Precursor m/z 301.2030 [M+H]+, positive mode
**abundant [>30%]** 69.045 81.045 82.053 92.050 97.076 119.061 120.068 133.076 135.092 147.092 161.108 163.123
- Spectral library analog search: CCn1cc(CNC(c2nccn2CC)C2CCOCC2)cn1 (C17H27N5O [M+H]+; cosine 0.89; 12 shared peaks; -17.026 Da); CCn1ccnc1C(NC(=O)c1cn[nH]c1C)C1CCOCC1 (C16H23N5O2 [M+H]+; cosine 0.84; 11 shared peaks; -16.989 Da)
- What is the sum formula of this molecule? C17H24N4O
- Fragment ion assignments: 163.123 C10H15N2+, 161.108 C10H13N2+, 135.092 C8H11N2+
- Name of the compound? [(1-ethyl-1H-imidazol-2-yl)(oxan-4-yl)methyl][(pyridin-3-yl)methyl]amine
- Write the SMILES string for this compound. CCn1ccnc1C(NCc1cccnc1)C1CCOCC1
- MS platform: Bruker timsTOF Pro 2
- Which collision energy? 60 eV
- CCS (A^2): 169.0
